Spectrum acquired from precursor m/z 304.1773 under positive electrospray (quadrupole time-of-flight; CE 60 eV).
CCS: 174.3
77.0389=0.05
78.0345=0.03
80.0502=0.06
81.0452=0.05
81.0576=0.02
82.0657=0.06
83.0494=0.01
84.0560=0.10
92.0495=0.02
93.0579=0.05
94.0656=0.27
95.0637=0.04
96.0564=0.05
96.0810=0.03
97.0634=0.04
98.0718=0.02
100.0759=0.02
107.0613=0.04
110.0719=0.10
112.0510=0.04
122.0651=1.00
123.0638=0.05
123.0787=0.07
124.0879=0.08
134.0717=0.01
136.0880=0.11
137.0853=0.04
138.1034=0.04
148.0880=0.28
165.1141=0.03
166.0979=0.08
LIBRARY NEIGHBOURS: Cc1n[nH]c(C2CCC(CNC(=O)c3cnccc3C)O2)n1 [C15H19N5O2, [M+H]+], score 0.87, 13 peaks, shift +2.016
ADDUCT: [M+H]+
FORMULA: C15H21N5O2
FRAGMENTS: 148.0880 C8H10N3+, 136.0880 C7H10N3+, 110.0719 C5H8N3+, 94.0656 C6H8N+, 84.0560 C3H6N3+
GROUPS: amide
SMILES: Cc1cc(C)c(C(=O)NCC2CCC(c3n[nH]c(C)n3)O2)[nH]1
